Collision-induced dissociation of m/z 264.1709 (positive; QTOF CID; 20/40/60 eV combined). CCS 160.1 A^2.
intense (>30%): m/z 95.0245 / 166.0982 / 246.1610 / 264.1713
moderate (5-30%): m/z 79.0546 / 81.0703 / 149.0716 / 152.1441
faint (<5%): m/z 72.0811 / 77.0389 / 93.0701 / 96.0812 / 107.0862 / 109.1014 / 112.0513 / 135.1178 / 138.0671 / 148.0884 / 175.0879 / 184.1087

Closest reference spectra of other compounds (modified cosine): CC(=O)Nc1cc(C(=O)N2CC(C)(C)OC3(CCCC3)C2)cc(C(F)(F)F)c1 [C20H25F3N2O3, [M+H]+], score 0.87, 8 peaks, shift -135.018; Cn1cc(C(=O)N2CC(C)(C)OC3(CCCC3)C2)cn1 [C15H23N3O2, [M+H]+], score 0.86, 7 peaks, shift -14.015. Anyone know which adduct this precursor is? [M+H]+. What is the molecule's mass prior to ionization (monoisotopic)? 263.1634. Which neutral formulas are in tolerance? C14H21N3O2 (+0.9 ppm), C11H22FN3O3 (-3.4 ppm), C9H22ClN7 (+4.2 ppm), C7H18FN9O (+6.8 ppm); 7 CHNOPSFCl formulas within 10 ppm. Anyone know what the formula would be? C14H21N3O2. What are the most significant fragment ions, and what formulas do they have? 246.1610 C14H20N3O+, 166.0982 C8H12N3O+, 95.0245 C4H3N2O+. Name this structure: 7,7-dimethyl-9-(1H-pyrazole-3-carbonyl)-6-oxa-9-azaspiro[4.5]decane. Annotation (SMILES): CC1(C)CN(C(=O)c2cc[nH]n2)CC2(CCCC2)O1.
